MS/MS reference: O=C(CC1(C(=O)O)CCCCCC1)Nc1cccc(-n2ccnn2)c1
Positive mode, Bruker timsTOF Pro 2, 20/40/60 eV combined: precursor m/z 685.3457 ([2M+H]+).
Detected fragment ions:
Big peaks [above 30% of base peak]: 343.1769 [C18H23N4O3+]
Mid-size peaks [5-30%]: 161.0828 [C8H9N4+]	269.1652	297.1711 [C17H21N4O+]	325.1672 [C18H21N4O2+]
Small peaks [below 5%]: 95.0862 [C7H11+]	133.0766
Ion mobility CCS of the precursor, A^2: 257.9
